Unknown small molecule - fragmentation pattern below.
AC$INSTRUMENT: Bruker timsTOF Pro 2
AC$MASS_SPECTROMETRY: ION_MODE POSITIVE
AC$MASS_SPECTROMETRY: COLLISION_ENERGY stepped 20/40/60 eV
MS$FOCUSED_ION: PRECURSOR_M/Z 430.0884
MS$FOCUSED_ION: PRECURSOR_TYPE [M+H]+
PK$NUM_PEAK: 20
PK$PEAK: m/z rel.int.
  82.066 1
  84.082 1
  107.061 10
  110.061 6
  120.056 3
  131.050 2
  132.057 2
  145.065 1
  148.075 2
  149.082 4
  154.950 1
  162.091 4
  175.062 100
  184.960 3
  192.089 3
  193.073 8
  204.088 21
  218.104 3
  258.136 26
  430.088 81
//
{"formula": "C19H20BrN5O2", "smiles": "C(=O)(c1nc2nc(C)cc(C)n2n1)N1CCC(Oc2cccc(Br)c2)CC1"}
